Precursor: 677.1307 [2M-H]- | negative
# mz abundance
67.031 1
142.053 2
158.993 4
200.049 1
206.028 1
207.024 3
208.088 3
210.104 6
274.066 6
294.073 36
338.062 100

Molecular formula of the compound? C14H14FN3O4S. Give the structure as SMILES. c1(F)ccc(C(=O)O)cc1S(=O)(=O)N1CCC(n2cccn2)C1. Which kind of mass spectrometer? Bruker timsTOF Pro 2. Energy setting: 40 eV. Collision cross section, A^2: 240.7.
